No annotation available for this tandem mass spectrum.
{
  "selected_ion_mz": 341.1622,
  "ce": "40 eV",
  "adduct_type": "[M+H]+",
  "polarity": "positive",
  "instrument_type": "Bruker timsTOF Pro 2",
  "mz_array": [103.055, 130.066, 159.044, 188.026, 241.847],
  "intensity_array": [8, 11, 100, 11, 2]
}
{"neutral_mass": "340.1535", "precursor_ion": "C18H21N4O3+", "fragments": "159.044 C10H7O2+, 130.066 C9H8N+, 103.055 C8H7+", "formula": "C18H20N4O3", "rdbe": "11", "groups": "amide; alcohol; benzene ring; piperidine; furan", "name": "1-(5-methyl-1-benzofuran-2-carbonyl)-4-[(1H-1,2,3-triazol-1-yl)methyl]piperidin-4-ol", "smiles": "Cc1ccc2oc(C(=O)N3CCC(O)(Cn4ccnn4)CC3)cc2c1"}
